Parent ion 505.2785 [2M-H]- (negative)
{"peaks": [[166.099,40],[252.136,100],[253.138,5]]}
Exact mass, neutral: 253.1426
So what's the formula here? C12H19N3O3
Fragment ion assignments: 252.136 C12H18N3O3-, 166.099 C8H12N3O-
Chemical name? 3-[(3-tert-butyl-1H-pyrazol-5-yl)formamido]-2-methylpropanoic acid
Molecular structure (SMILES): CC(CNC(=O)c1cc(C(C)(C)C)n[nH]1)C(=O)O
Instrument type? Bruker timsTOF Pro 2
Collision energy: stepped 20/40/60 eV
CCS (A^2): 221.4
